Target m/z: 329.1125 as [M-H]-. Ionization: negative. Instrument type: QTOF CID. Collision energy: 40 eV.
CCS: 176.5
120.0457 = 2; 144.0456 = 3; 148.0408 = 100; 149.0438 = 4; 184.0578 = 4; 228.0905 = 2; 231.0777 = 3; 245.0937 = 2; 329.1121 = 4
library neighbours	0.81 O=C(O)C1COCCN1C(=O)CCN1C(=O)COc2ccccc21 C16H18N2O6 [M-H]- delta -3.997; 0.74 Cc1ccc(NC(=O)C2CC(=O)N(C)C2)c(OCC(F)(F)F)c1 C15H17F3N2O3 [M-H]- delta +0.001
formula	C15H17F3N2O3
smiles	Cc1c(NC(=O)C2CCCC(=O)N2)cccc1OCC(F)(F)F
name	(2R)-N-[2-methyl-3-(2,2,2-trifluoroethoxy)phenyl]-6-oxopiperidine-2-carboxamide
